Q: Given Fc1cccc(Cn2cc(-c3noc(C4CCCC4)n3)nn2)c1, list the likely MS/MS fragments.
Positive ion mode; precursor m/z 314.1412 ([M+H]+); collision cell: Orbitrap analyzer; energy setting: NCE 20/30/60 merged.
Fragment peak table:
m/z | RA | label
:-: | :-: | :-:
69.0696 | 17 | C5H9+
83.0288 | 3 | 
97.0645 | 3 | 
109.0444 | 100 | C7H6F+
163.0664 | 5 | 
190.0774 | 8 | 
314.1408 | 37 | C16H17FN5O+
